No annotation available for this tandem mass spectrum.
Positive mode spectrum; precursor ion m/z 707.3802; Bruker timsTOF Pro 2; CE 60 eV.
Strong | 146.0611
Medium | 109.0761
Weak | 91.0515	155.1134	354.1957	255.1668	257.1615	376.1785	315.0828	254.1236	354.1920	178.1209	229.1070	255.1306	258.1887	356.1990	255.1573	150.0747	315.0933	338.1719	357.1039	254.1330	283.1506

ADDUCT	[2M+H]+
FORMULA	C19H23N5O2
GROUPS	lactam; methoxy; secondary amine; nitrile; benzene ring; pyrazole
SMILES	CCn1nccc1C1NC(=O)CCC1NCc1ccc(OC)c(C#N)c1
